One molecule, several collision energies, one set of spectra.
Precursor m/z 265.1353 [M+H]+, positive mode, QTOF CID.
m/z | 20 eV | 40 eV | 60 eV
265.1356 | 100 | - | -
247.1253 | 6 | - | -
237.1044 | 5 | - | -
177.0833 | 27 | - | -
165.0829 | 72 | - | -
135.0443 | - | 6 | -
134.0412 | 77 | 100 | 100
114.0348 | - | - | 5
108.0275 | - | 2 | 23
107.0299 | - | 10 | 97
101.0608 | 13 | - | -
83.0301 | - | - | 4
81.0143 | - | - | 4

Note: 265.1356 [C14H18FN2O2+] is the top peak at low CE, replaced by 134.0412 [C8H5FN+] once the energy is high.
fragments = 177.0833 C10H10FN2+, 165.0829 C9H10FN2+, 134.0412 C8H5FN+, 107.0299 C7H4F+, 101.0608 C5H9O2+
formula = C14H17FN2O2
smiles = C1CC(CO)(N(C)Cc2ccc(F)c(C#N)c2)CO1
